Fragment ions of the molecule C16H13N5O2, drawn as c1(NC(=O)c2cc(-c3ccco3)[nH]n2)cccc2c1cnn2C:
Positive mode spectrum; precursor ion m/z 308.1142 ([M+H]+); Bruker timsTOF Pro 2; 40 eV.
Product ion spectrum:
MZ: 77.0385; 105.0338; 105.0453; 106.0293; 131.0601; 133.0402; 133.0639; 148.0879; 161.0353; 174.0672
abundance: 11; 18; 6; 14; 3; 7; 4; 14; 100; 3
Ion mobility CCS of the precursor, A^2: 173.8
